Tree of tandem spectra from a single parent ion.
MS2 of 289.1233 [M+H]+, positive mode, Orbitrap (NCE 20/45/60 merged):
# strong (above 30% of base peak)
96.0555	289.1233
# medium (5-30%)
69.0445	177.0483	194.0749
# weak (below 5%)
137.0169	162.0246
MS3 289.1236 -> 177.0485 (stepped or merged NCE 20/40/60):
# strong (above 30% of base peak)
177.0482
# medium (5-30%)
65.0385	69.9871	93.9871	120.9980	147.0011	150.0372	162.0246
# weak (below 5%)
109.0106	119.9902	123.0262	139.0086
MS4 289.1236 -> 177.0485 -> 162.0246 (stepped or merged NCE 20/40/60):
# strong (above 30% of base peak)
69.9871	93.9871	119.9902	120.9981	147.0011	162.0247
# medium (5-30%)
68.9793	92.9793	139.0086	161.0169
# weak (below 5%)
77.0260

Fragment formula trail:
C13H17N6S+ -(C4H8N4)-> C9H9N2S+ -(CH3)-> C8H6N2S+
Determine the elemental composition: C13H16N6S. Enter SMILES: c1(C)nc(NCc2cnn(C)n2)c2cc(CC)sc2n1.
